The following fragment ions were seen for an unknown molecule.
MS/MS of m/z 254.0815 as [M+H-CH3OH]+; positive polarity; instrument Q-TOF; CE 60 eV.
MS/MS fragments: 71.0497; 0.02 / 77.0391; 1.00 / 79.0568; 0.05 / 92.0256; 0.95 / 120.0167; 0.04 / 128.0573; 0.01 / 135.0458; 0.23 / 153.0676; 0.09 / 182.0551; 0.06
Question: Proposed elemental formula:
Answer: C16H15NO4
Question: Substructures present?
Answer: ester; amide; methoxy; benzene ring
Question: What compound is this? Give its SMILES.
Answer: COC(=O)c1cccc(NC(=O)c2ccccc2OC)c1
